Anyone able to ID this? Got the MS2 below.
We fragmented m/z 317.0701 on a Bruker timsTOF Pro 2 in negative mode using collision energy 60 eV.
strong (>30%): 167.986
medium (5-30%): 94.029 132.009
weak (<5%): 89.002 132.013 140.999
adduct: [M-H]-
formula: C16H15ClN2O3
smiles: O=C(Nc1ccc(Oc2ccncc2)c(Cl)c1)C1CCCO1
